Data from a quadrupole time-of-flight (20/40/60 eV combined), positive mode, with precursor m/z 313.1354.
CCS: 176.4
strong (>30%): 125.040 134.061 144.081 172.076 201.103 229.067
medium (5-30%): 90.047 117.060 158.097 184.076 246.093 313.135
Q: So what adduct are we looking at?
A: [M+H]+
Q: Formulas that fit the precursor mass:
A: C10H19ClF2N6O (+1.4 ppm), C18H17FN2O2 (+2.3 ppm), C10H18F6N2O2 (+2.8 ppm), C10H22ClFN6S (-5.8 ppm), C11H22F2N4S2 (+8.7 ppm); 38 CHNOPSFCl formulas within 10 ppm
Q: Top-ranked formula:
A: C18H17FN2O2
Q: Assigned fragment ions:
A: 229.067 C14H10FO2+, 144.081 C10H10N+, 125.040 C7H6FO+
Q: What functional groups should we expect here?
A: amide, nitrile, benzene ring, aryl fluoride
Q: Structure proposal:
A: CC(C#N)CNC(=O)c1cccc(COc2cccc(F)c2)c1
